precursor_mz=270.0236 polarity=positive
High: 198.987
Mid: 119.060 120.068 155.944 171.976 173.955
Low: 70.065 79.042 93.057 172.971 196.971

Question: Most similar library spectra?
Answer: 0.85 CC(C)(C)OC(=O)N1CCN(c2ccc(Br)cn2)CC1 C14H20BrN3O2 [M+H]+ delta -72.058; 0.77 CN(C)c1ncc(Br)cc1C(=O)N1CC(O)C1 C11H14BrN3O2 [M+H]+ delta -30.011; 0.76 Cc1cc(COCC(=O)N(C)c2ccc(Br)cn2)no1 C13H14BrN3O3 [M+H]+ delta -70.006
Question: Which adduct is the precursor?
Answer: [M+H]+
Question: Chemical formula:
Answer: C10H12BrN3O
Question: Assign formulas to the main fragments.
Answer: 198.987 C7H8BrN2+; 196.971 C7H6BrN2+; 155.944 C5H3BrN+; 120.068 C7H8N2+; 119.060 C7H7N2+
Question: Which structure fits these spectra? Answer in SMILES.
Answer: n1cc(Br)ccc1N1CCNC(=O)C1C
Question: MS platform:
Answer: Orbitrap ID-X
Question: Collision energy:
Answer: NCE 60
